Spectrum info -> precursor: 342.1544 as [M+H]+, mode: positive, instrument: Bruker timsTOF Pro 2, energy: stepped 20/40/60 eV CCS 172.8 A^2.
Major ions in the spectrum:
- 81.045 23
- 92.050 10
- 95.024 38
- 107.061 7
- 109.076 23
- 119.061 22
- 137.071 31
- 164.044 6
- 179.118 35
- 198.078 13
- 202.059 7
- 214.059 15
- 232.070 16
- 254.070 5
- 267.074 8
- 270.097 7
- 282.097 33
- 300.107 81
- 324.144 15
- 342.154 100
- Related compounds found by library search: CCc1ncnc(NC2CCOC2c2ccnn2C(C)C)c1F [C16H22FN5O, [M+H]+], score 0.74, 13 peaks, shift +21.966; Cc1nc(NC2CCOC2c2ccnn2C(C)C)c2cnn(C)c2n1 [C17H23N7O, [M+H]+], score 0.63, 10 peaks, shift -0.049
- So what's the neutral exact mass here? 341.1463
- Molecular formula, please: C15H18F3N5O
- Elemental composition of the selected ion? C15H19F3N5O+
- Which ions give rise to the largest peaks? 300.107 C12H13F3N5O+; 282.097 C12H11F3N5+; 232.070 C9H9F3N3O+; 179.118 C10H15N2O+; 137.071 C7H9N2O+; 119.061 C7H7N2+; 109.076 C6H9N2+; 95.024 C4H3N2O+
- Tentative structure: FC(F)(F)c1ccc(NC2CCOC2c2ccnn2C(C)C)nn1
